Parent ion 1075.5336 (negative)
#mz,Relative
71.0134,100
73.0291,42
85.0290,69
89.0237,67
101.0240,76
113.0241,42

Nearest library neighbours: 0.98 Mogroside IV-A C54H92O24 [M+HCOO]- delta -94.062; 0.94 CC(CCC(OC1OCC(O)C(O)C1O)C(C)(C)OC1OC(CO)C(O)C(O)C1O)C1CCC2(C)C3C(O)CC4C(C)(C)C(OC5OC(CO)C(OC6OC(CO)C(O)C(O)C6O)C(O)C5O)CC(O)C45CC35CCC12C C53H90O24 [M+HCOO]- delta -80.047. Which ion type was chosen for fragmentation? [M+HCOO]-. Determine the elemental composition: C51H82O21. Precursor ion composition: C52H83O23-. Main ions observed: 101.0240 C4H5O3-; 85.0290 C4H5O2-; 71.0134 C3H3O2-. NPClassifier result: Terpenoids > Steroids > Furostane steroids. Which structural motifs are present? alcohol; glycoside; steroid-type tetracycle. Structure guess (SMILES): CC1=C(CCC(C)COC2OC(CO)C(O)C(O)C2O)OC2CC3C4CC=C5CC(OC6OC(CO)C(OC7OC(C)C(O)C(O)C7O)C(O)C6OC6OC(C)C(O)C(O)C6O)CCC5(C)C4CCC3(C)C12. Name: Pseudoprotodioscin. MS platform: Orbitrap ID-X. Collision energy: NCE 60.
